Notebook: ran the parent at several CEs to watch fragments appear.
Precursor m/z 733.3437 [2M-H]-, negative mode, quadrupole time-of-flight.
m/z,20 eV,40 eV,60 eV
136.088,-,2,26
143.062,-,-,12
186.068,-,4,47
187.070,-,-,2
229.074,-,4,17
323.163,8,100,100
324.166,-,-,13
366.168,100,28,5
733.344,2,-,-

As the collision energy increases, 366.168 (C18H20N7O2-) gives way to 323.163 (C17H19N6O-) as the dominant ion.
FORMULA: C18H21N7O2
SMILES: Cc1nnc(C(NC(=O)c2cc(C(N)=O)n(-c3ccccc3)n2)C(C)C)[nH]1
NAME: N3-[2-methyl-1-(5-methyl-4H-1,2,4-triazol-3-yl)propyl]-1-phenyl-1H-pyrazole-3,5-dicarboxamide
